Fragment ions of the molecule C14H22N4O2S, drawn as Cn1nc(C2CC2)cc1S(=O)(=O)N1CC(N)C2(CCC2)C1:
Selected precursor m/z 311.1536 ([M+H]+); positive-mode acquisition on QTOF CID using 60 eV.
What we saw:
|m/z|relative abundance|Ion|
|:-:|:-:|:-:|
|145.077|8||
|133.078|9||
|123.092|9|C7H11N2+|
|121.077|24|C7H9N2+|
|112.023|7|C5H6NS+|
|109.076|9|C6H9N2+|
|105.047|9|C3H9N2S+|
|96.083|9|C6H10N+|
|94.065|11|C6H8N+|
|94.053|8|C5H6N2+|
|93.058|19|C6H7N+|
|91.056|8||
|81.069|9|C6H9+|
|81.058|18|C5H7N+|
|80.050|100|C5H6N+|
|79.055|14|C6H7+|
CCS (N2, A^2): 178.4
